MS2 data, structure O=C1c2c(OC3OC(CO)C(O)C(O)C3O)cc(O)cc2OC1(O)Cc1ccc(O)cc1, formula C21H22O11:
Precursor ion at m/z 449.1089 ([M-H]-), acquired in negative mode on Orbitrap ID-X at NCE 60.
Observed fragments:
above 30% of base peak: m/z 125.0240 [C6H5O3-]
5-30%: m/z 57.0342 [C3H5O-],59.0135 [C2H3O2-],83.0135 [C4H3O2-],149.0241 [C8H5O3-],151.0033 [C7H3O4-],152.0112 [C7H4O4-],153.0190 [C7H5O4-],173.0603,215.0705 [C13H11O3-],259.0598 [C14H11O5-],269.0442 [C15H9O5-]
